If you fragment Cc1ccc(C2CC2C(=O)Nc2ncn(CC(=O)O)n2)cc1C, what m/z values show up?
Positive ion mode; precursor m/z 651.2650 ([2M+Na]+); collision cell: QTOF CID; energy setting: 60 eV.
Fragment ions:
W (0-5%): 79.028, 135.043, 167.050. S (30-100%): 337.128.
